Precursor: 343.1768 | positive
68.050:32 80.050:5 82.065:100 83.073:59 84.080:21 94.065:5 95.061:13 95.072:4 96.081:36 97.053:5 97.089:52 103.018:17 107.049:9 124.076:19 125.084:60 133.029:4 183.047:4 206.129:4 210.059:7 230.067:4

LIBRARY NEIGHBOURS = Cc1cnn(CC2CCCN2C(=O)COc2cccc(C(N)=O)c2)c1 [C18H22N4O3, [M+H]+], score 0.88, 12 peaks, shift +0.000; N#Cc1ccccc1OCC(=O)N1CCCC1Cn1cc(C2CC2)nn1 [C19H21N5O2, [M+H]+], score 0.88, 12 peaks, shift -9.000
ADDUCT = [M+H]+
NEUTRAL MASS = 342.1692
FORMULA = C18H22N4O3
SMILES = O(CC(=O)N1CCCC1Cn1cc(C)cn1)c1ccc(C(N)=O)cc1
INSTRUMENT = Bruker timsTOF Pro 2
COLLISION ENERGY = 60 eV
CCS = 173.3
